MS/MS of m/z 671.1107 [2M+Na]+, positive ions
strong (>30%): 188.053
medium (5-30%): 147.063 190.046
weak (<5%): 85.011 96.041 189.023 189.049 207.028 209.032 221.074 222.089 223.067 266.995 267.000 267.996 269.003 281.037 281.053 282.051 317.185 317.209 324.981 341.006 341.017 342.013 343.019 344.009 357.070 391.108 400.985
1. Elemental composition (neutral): C14H16N2O3S2
2. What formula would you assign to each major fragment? 96.041 C3H7NNaO+
3. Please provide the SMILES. CNC(=O)CS(=O)(=O)Cc1sc(-c2ccccc2)nc1C
4. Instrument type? Bruker timsTOF Pro 2
5. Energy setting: 60 eV
6. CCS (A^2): 240.0
